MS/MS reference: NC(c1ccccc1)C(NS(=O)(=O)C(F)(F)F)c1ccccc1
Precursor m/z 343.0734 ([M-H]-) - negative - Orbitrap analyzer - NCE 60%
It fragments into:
>30%: 64.9697 [HO2S-],68.9951 [CF3-],82.9602,132.9569
5-30%: 63.9618 [O2S-],168.0116
